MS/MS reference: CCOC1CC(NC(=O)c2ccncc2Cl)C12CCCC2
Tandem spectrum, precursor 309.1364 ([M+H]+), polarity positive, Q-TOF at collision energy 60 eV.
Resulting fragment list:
78.0349,16%(C5H4N+) 92.0507,17%(C6H6N+) 113.0036,30% 114.0113,32%(C5H5ClN+) 119.0613,100% 128.0272,71% 155.0380,12%(C7H8ClN2+)
Collision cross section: 180.9
